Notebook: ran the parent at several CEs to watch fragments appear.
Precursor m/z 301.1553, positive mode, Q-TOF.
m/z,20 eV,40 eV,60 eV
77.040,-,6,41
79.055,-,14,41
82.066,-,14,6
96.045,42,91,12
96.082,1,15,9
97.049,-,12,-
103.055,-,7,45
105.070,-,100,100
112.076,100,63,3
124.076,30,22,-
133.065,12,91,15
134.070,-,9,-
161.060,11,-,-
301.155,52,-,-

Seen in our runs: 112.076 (C6H10NO+) tops the low-energy scan, 105.070 (C8H9+) tops the high-energy scan.
Adduct: [M+H]+
Fragments: 161.060 C10H9O2+; 133.065 C9H9O+; 124.076 C7H10NO+; 112.076 C6H10NO+; 105.070 C8H9+; 103.055 C8H7+; 96.082 C6H10N+; 96.045 C5H6NO+
Formula: C17H20N2O3
Smiles: CCc1noc(C)c1CNC(=O)C1COc2ccccc2C1
